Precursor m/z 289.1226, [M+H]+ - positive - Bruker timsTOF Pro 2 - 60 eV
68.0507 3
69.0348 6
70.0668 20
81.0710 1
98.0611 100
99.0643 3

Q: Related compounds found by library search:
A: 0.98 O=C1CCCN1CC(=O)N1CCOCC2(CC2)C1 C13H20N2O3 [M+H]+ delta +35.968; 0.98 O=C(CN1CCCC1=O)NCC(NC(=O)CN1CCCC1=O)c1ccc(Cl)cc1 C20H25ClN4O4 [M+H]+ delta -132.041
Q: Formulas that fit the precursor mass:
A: C12H20N2O4S (+3.3 ppm), C10H22F2N2OS2 (+4.0 ppm), C14H18F2O4 (-6.9 ppm); 36 CHNOPSFCl formulas within 10 ppm
Q: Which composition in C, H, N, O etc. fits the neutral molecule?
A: C12H20N2O4S
Q: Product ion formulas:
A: 98.0611 C5H8NO+; 70.0668 C4H8N+; 69.0348 C4H5O+
Q: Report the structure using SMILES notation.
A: O=C(CN1CCCC1=O)NCC1CCCCS1(=O)=O
